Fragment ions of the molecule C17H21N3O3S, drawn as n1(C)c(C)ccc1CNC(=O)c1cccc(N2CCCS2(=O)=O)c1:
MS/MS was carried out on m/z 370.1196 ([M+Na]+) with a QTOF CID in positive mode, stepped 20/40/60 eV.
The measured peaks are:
ProductMz  Int.
263.046  1.000
108.081  0.426
370.117  0.348
106.063  0.055
264.054  0.045
78.046  0.037
144.044  0.030
81.071  0.026
119.085  0.025
116.049  0.022
126.126  0.022
